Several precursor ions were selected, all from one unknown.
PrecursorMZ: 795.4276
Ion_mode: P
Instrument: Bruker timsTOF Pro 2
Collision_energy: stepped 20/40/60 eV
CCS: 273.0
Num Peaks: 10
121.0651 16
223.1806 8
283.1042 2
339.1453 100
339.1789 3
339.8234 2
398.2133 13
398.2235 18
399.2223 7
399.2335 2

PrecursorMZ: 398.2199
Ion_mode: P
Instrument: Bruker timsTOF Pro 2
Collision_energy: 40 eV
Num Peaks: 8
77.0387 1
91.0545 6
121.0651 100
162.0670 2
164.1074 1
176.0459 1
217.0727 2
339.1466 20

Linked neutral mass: 397.2102 from 795.4276 as [2M+H]+, 397.2126 from 398.2199 as [M+H]+
From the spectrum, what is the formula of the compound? C21H27N5O3. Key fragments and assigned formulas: from the [2M+H]+ precursor, 339.1453 C18H19N4O3+; 121.0651 C8H9O+. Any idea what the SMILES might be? COc1cccc(CN(CCN(C)C)C(=O)c2cnc3c(cnn3C)c2OC)c1.
